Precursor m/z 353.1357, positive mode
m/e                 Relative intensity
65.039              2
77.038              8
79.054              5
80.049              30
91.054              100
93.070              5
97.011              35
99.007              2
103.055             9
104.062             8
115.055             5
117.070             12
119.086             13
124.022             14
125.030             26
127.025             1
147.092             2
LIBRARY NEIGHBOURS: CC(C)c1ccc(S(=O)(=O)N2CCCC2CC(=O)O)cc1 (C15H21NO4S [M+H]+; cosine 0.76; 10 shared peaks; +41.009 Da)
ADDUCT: [M+H]+
CANDIDATE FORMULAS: C15H18F2N6S (+0.7 ppm), C9H18ClFN10O2 (-0.7 ppm), C17H24N2O2S2 (+1.4 ppm), C12H25ClF3N2O2P (-2.8 ppm), C17H18F6O (+6.4 ppm); 86 CHNOPSFCl formulas within 10 ppm
FORMULA: C17H24N2O2S2
FRAGMENTS: 125.030 C6H7NS+, 124.022 C6H6NS+, 119.086 C9H11+, 117.070 C9H9+, 103.055 C8H7+, 97.011 C5H5S+, 91.054 C7H7+, 77.038 C6H5+
RDBE: 7
GROUPS: tertiary amine; sulfonamide; benzene ring; thiophene
SMILES: CC(C)c1ccc(S(=O)(=O)NCC(c2cccs2)N(C)C)cc1
NAME: N-[2-(dimethylamino)-2-(thiophen-2-yl)ethyl]-4-(propan-2-yl)benzene-1-sulfonamide
INSTRUMENT: Bruker timsTOF Pro 2
COLLISION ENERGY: 60 eV
CCS: 185.6
